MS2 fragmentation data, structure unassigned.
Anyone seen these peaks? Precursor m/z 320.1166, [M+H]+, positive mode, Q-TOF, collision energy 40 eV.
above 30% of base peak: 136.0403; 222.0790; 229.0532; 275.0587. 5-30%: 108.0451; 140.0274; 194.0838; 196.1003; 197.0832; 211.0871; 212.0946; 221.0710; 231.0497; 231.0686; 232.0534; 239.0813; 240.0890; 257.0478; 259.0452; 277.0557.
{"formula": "C16H18ClN3O2", "smiles": "CN(C)Cc1cc(NC(=O)c2ccc(C)[nH]c2=O)ccc1Cl", "name": "N-{4-chloro-3-[(dimethylamino)methyl]phenyl}-6-methyl-2-oxo-1,2-dihydropyridine-3-carboxamide"}
